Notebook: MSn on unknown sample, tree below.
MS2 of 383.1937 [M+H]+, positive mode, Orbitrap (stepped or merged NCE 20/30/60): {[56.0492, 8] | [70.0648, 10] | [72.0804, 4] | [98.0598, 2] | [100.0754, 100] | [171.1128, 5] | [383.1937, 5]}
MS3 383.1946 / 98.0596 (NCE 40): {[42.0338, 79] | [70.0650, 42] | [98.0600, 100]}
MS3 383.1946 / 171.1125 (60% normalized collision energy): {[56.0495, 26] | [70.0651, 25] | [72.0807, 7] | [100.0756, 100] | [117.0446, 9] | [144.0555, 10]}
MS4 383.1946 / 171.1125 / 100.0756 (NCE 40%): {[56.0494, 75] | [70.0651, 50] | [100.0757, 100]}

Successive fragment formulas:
C18H23N8O2+, minus C13H15N7O gives C5H8NO+
C18H23N8O2+, minus C10H8N6 gives C8H15N2O2+, minus C3H5NO gives C5H10NO+
FORMULA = C18H22N8O2
SMILES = c1ccc2nc(N3CCN(C(=O)CN4CCOCC4)CC3)c3nnnn3c2c1
